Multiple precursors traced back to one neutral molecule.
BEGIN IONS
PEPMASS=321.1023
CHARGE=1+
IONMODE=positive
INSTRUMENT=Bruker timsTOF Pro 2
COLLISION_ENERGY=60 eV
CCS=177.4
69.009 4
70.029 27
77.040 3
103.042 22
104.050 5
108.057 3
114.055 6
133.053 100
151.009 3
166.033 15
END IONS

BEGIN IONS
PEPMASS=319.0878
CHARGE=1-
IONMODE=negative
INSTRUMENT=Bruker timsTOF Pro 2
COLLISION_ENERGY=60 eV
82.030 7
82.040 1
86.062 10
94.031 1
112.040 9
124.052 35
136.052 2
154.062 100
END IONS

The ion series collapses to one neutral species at 320.0950 from 321.1023 as [M+H]+, 320.0951 from 319.0878 as [M-H]-.
What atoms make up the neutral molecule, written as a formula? C14H16N4O3S. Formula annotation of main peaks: from the [M+H]+ precursor, 114.055 C5H8NO2+; 70.029 C3H4NO+; 69.009 C2HN2O+. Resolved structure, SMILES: C1CN(C(=O)Nc2nc(-c3cccc(OC)c3)ns2)CCO1. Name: N-[3-(3-methoxyphenyl)-1,2,4-thiadiazol-5-yl]morpholine-4-carboxamide.
